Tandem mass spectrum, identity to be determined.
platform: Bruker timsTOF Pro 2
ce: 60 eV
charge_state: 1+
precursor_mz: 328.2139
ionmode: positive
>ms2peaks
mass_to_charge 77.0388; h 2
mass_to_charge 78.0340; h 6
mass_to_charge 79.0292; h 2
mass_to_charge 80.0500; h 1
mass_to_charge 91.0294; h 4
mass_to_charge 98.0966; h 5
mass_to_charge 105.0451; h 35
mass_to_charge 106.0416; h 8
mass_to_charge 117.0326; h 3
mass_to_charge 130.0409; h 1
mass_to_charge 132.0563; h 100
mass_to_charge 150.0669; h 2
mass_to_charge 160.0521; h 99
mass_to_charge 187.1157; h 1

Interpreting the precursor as [M+H]+ gives M = 328.2139 - 1.0073, i.e. 327.2066 Da.
We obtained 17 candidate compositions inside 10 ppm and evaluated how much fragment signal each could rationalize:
C15H26FN5O2 -1.3 ppm, 99%
C18H25N5O +2.2 ppm, 100%
C16H30N3O2P -2.9 ppm, 61%
C17H30ClN3O -3.4 ppm, 46%
The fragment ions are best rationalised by C18H25N5O (delta +2.2 ppm, RDBE 9).
Reading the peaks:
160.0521 C8H6N3O+, loss of C10H20N2
132.0563 C7H6N3+, loss of C11H20N2O
98.0966 C6H12N+, loss of C12H14N4O
78.0340 C5H4N+, loss of C13H22N4O
Our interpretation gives 1-{3-methyl-2H-pyrazolo[3,4-b]pyridine-5-carbonyl}-4-[(pyrrolidin-1-yl)methyl]piperidine (C18H25N5O): N1(CC2CCN(C(=O)c3cnc4n[nH]c(C)c4c3)CC2)CCCC1
